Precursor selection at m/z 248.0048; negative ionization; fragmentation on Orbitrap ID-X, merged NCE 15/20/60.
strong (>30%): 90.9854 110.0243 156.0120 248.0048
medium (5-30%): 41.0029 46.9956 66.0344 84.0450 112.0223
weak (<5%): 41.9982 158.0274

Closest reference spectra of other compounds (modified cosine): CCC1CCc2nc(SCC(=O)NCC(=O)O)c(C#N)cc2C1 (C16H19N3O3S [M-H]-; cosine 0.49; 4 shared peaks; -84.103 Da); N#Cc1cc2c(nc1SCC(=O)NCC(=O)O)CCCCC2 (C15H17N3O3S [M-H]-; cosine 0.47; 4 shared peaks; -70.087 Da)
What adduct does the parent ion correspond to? [M-H]-
Chemical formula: C8H11NO4S2
Substructures: carboxylic acid; amide; thioether
Record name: Erdosteine
Propose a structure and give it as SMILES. O=C(O)CSCC(=O)NC1CCSC1=O
